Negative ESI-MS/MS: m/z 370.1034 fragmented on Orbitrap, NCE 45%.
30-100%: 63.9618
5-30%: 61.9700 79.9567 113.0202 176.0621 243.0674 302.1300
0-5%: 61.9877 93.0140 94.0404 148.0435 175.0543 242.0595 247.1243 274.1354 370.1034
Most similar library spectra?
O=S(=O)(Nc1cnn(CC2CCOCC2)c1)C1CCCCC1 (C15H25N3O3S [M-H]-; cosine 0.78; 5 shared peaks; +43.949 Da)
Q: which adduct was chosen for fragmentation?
[M-H]-
Monoisotopic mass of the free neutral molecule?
371.1115
MolecularFormula:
C16H19F2N3O3S
Q: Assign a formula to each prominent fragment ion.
113.0202 C6H3F2-, 63.9618 O2S-, 61.9700 NOS-
Structure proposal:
O=S(=O)(Cc1cc(F)ccc1F)Nc1cnn(CC2CCCCO2)c1
